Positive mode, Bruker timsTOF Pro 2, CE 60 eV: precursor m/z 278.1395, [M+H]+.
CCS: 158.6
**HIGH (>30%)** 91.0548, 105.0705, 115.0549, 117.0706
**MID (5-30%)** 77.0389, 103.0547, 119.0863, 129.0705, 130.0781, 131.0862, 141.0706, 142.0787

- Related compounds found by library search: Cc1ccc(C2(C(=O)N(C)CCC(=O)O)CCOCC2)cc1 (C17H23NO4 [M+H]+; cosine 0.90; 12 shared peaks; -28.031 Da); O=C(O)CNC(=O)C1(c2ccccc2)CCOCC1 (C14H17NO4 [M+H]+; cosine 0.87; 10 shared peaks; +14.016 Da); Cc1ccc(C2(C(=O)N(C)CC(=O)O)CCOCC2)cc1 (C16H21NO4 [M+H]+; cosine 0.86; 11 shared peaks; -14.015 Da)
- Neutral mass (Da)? 277.1314
- Possible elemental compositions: C8H19N7O2S (+0.5 ppm), C15H19NO4 (+2.9 ppm), C13H21F2NOS (+3.7 ppm); 16 CHNOPSFCl formulas within 10 ppm
- Which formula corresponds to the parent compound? C15H19NO4
- Precursor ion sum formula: C15H20NO4+
- Peak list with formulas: 142.0787 C11H10+; 117.0706 C9H9+; 115.0549 C9H7+; 105.0705 C8H9+; 91.0548 C7H7+
- Which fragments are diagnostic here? 77.0389 = phenyl
- Molecular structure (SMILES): Cc1ccccc1C1(C(=O)NCC(=O)O)CCOCC1
